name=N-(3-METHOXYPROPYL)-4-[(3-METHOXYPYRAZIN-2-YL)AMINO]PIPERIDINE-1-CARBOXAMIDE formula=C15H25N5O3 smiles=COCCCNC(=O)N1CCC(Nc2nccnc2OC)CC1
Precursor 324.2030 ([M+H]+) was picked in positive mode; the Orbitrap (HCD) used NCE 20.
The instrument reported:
above 30% of base peak | 84.0806, 209.1397, 235.1190, 292.1771, 324.2026
5-30% | 126.0660, 167.1177, 199.1441
below 5% | 56.0493, 84.0442, 116.0704
